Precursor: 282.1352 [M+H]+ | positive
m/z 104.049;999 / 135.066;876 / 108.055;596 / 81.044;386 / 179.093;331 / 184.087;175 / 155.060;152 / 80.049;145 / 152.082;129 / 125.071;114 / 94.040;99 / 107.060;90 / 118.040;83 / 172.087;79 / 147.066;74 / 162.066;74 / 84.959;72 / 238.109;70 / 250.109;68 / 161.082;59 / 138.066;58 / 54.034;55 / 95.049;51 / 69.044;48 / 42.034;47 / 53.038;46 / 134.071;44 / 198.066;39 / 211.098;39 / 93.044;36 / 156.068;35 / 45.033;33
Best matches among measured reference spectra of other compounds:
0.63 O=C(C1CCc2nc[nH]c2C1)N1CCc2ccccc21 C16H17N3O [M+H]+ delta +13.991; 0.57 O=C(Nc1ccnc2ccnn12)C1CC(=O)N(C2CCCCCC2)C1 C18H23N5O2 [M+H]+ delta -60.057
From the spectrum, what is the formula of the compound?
C15H15N5O
Rings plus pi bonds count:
11
Can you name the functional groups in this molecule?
alcohol, benzene ring, pyrazole, pyrimidine
Candidate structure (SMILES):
OCCn1cc(Nc2ccnc(-c3ccccc3)n2)cn1
Instrument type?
Orbitrap ID-X
Which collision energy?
NCE 60
